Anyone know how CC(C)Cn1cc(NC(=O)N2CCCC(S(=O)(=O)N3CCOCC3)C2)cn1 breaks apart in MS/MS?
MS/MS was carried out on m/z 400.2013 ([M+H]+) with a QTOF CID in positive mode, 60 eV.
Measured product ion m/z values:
82.0406	5
82.0660	3
84.0814	43
98.0611	2
100.0760	2
110.0352	100
114.0553	4
126.0917	2
166.0981	17
197.1290	5
